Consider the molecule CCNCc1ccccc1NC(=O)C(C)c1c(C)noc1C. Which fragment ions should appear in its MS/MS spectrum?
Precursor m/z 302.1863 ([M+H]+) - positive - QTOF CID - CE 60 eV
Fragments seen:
77.0396:101 C6H5+
82.0659:1000 C5H8N+
91.0548:212 C7H7+
106.0656:608 C7H8N+
117.0578:167 C8H7N+
118.0654:116 C8H8N+
124.0765:230 C7H10NO+
128.0502:151 C9H6N+
130.0657:118 C9H8N+
132.0451:185 C8H6NO+
156.0812:226
185.1083:221 C12H13N2+
